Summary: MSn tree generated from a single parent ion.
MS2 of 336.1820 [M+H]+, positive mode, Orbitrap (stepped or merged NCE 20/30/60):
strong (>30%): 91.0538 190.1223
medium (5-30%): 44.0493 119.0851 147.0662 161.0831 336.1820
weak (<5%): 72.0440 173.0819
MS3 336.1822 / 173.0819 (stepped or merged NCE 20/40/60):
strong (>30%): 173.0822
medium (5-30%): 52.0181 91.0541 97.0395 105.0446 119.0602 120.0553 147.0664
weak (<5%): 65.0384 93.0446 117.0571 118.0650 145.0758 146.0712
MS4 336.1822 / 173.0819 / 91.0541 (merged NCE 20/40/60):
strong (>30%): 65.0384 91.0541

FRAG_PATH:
C19H22N5O+, minus C10H13NO gives C9H9N4+, minus C2H2N4 gives C7H7+
- State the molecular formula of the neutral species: C19H21N5O
- Any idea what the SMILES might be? C(=O)(NCCn1ccc(-c2cnccn2)n1)C(CC)c1ccccc1
